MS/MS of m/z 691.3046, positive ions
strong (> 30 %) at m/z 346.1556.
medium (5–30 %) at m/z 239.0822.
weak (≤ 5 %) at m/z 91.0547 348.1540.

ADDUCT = [2M+H]+
NEUTRAL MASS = 345.1477
FORMULA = C21H19N3O2
SMILES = O=C(Cc1cccnc1)Nc1cccc(C(=O)NCc2ccccc2)c1
NAME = N-benzyl-3-[2-(pyridin-3-yl)acetamido]benzamide
INSTRUMENT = Bruker timsTOF Pro 2
COLLISION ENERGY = 40 eV
CCS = 265.1
